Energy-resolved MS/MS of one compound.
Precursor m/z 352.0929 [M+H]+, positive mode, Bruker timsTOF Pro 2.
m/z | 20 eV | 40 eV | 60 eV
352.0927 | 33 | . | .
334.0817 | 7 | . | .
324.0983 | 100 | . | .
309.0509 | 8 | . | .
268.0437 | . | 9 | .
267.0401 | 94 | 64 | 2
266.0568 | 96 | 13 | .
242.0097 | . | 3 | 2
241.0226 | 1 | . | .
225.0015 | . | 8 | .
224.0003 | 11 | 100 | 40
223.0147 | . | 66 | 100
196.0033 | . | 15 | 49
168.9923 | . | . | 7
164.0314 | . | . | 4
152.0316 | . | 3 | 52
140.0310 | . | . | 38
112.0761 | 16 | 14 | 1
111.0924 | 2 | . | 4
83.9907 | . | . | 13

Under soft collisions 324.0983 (C15H16F2N3OS+) leads; under hard collisions 223.0147 (C10H5F2N2S+) leads.
1. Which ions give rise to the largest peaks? 324.0983 C15H16F2N3OS+, 267.0401 C12H9F2N2OS+, 266.0568 C12H10F2N3S+, 223.0147 C10H5F2N2S+, 196.0033 C9H4F2NS+, 112.0761 C6H10NO+, 83.9907 C3H2NS+
2. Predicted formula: C16H15F2N3O2S
3. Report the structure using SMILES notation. CC1(C)C(=O)NCCN1C(=O)c1csc(-c2ccc(F)c(F)c2)n1
4. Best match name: 4-[2-(3,4-difluorophenyl)-1,3-thiazole-4-carbonyl]-3,3-dimethylpiperazin-2-one
